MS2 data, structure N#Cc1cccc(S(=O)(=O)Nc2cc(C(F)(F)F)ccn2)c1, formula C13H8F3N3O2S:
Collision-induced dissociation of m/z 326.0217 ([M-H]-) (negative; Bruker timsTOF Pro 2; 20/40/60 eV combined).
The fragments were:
326.0217:100 [C13H7F3N3O2S-]
262.0596:54
242.0529:12
235.0488:9
202.0403:3
161.0331:14 [C6H4F3N2-]
159.0175:4 [C6H2F3N2-]
141.0452:3
141.0273:2 [C6H3F2N2-]
134.0225:3
